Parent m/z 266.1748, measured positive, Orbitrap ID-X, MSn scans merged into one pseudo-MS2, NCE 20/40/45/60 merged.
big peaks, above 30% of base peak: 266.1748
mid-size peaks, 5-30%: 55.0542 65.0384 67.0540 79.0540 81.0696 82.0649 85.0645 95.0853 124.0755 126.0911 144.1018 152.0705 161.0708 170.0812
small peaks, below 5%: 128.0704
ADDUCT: [M+H]+
FORMULA: C15H23NO3
PRECURSOR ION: C15H24NO3+
SMILES: O=C(O)CC1CCN(C(=O)C2CCC=CCC2)CC1
